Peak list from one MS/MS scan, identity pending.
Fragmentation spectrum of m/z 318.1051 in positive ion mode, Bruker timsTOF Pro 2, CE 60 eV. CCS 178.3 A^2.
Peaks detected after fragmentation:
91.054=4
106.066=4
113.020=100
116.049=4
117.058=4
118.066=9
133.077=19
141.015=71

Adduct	[M+H]+
Formula	C16H13F2N3O2
Smiles	N1(C(N)=O)CCc2cc(NC(=O)c3ccc(F)c(F)c3)ccc21
